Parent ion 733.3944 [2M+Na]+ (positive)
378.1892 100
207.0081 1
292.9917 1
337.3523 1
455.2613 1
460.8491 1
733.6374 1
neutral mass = 355.2008
formula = C19H25N5O2
precursor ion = C38H50N10NaO4+
instrument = Bruker timsTOF Pro 2
collision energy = 60 eV
ccs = 270.8
